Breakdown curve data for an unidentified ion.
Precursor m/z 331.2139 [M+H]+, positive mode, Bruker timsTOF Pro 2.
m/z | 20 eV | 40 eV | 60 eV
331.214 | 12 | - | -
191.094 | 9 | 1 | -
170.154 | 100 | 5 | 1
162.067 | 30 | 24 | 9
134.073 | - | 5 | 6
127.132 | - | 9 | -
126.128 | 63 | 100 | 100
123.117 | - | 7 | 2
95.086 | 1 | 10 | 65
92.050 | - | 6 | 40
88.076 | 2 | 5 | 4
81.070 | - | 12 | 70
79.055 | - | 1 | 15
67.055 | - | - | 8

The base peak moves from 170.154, C10H20NO+, at the lowest energy to 126.128, C8H16N+, at the highest.
1. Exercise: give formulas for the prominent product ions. 170.154 C10H20NO+; 162.067 C8H8N3O+; 126.128 C8H16N+; 95.086 C7H11+; 92.050 C6H6N+; 81.070 C6H9+; 79.055 C6H7+
2. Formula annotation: C18H26N4O2
3. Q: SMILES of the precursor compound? OCCC(NCc1nc(-c2cc(C)ccn2)no1)C1CCCCC1
4. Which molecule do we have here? 3-cyclohexyl-3-({[3-(4-methylpyridin-2-yl)-1,2,4-oxadiazol-5-yl]methyl}amino)propan-1-ol
